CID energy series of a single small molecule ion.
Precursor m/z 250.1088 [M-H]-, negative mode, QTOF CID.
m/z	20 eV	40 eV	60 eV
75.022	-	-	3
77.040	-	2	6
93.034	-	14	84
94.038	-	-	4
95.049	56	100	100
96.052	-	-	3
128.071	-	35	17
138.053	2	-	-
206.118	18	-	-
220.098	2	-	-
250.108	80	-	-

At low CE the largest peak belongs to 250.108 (C13H16NO4-); by high CE, 95.049 (C6H7O-) is largest.
Fragments	206.118 C12H16NO2-, 128.071 C6H10NO2-, 95.049 C6H7O-, 93.034 C6H5O-
Formula	C13H17NO4
Name	1-[3-(furan-2-yl)propanoyl]-3-methylpyrrolidine-3-carboxylic acid
Smiles	CC1(C(=O)O)CCN(C(=O)CCc2ccco2)C1
